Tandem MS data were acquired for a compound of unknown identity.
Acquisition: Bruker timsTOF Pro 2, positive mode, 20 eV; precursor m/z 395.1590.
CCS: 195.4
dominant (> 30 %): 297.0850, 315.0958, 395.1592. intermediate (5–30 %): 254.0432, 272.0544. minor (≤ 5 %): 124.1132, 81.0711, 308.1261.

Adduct [M+H]+ -> M = 395.1590 - 1.0073 = 394.1517 Da
137 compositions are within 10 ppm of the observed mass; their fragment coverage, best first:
C16H23N6O4P -0.3 ppm, 100%
C22H22N2O5 -2.9 ppm, 100%
C20H21F3N2O3 +3.3 ppm, 100%
Explained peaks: C20H21F3N2O3 ties C22H22N2O5. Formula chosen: C20H21F3N2O3 (+3.3 ppm, RDBE 10).
Interpretation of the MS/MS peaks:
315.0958 C14H14F3N2O3+, loss of C6H8
297.0850 C14H12F3N2O2+, loss of C6H10O
254.0432 C12H7F3NO2+, loss of C8H15NO
124.1132 C8H14N+, loss of C12H8F3NO3
Formula C20H21F3N2O3 - structure Cc1oc(-c2cccc(C(F)(F)F)c2)nc1C(=O)N1CCOC2(CCCC2)C1.
Closely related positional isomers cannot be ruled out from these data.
